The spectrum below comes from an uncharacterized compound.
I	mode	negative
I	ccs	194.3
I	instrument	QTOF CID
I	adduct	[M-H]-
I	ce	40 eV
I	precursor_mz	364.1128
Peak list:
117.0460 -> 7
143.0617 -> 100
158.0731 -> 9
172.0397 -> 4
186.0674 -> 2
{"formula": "C20H19N3O2S", "groups": "amide; thioether; benzene ring; furan; imidazole", "smiles": "CSCc1c(C(=O)NC(C)c2nc3ccccc3[nH]2)oc2ccccc12"}
